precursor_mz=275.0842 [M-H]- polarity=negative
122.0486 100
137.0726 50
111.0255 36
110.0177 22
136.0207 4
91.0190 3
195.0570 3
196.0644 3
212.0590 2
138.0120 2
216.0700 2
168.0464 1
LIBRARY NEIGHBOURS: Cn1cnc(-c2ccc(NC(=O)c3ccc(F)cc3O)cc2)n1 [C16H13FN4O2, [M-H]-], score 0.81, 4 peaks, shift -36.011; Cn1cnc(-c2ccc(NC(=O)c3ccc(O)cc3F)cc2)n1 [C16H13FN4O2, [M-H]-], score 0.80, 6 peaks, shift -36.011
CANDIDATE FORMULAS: C14H13FN2O3 (+1.7 ppm), C10H19ClF2O4 (-9.1 ppm), C9H19F3N2S2 (-9.8 ppm); 38 CHNOPSFCl formulas within 10 ppm
FORMULA: C14H13FN2O3
PRECURSOR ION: C14H12FN2O3-
FRAGMENTS: 137.0726 C7H9N2O-; 136.0207 C7H3FNO-; 122.0486 C6H6N2O-; 111.0255 C6H4FO-; 110.0177 C6H3FO-
SMILES: COc1ncc(C)cc1NC(=O)c1ccc(O)cc1F
NAME: 2-fluoro-4-hydroxy-N-(2-methoxy-5-methylpyridin-3-yl)benzamide
INSTRUMENT: Bruker timsTOF Pro 2
COLLISION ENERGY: 40 eV
CCS: 166.7
